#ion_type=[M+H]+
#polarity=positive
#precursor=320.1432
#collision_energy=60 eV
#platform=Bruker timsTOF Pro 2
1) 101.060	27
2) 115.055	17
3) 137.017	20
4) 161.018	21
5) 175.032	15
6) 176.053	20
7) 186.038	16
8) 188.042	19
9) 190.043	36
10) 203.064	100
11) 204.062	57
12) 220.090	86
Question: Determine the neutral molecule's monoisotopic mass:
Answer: 319.1354
Question: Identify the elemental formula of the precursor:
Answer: C16H22N3O2S+
Question: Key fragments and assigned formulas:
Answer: 220.090 C11H14N3S+; 203.064 C11H11N2S+; 190.043 C9H8N3S+; 186.038 C11H8NS+; 175.032 C9H7N2S+; 161.018 C8H5N2S+; 101.060 C5H9O2+
Question: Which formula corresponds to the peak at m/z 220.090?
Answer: C11H14N3S+
Question: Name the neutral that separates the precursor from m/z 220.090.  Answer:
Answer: C5H8O2
Question: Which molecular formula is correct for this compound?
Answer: C16H21N3O2S
Question: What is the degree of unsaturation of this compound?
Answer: 8
Question: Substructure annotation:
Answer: ester; methoxy; aniline nitrogen; thiophene; pyrimidine
Question: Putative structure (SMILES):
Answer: COC(=O)CCCNc1ncnc2sc3c(c12)CCCCC3
